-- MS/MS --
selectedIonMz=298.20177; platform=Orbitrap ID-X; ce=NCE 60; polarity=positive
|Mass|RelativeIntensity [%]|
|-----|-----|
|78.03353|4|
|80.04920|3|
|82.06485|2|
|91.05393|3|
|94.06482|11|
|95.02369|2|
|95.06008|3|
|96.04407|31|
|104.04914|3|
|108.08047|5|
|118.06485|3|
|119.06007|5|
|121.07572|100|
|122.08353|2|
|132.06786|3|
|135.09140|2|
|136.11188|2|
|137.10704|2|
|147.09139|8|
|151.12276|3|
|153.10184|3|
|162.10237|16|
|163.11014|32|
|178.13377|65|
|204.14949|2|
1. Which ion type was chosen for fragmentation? [M+H]+
2. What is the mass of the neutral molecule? 297.1953
3. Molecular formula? C17H23N5
4. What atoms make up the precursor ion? C17H24N5+
5. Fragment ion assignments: 178.13377 C10H16N3+; 163.11014 C9H13N3+; 162.10237 C9H12N3+; 147.09139 C9H11N2+; 121.07572 C7H9N2+; 119.06007 C7H7N2+; 80.04920 C5H6N+; 78.03353 C5H4N+
6. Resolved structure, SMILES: CCc1cc(CC)nc(N2CCN(c3ccccn3)CC2)n1
